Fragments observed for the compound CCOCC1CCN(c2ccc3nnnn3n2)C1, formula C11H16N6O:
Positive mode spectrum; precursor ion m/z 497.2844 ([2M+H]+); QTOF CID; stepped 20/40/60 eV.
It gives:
249.1488  999
167.1157  225
193.1356  225
178.1216  126
147.0906  30
CCS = 233.7
